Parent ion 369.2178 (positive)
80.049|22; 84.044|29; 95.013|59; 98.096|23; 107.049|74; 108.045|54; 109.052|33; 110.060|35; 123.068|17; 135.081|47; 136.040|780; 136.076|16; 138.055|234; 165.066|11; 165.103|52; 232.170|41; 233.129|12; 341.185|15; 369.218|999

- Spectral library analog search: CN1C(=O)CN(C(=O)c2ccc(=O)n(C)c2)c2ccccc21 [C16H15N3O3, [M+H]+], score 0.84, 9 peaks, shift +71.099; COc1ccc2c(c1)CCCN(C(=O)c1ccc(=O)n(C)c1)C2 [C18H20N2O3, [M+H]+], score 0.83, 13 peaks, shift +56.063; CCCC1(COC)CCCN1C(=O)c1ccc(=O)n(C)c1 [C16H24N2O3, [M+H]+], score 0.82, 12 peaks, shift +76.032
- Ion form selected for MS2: [M+H]+
- MolecularFormula: C22H28N2O3
- Peak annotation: 138.055 C7H8NO2+; 136.040 C7H6NO2+; 107.049 C7H7O+
- Calc. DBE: 10
- Canonical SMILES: CCOc1ccc(CCC2CCN(C(=O)c3ccc(=O)n(C)c3)CC2)cc1
- Which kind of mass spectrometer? Bruker timsTOF Pro 2
- Which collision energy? 20/40/60 eV combined
- CCS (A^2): 190.3
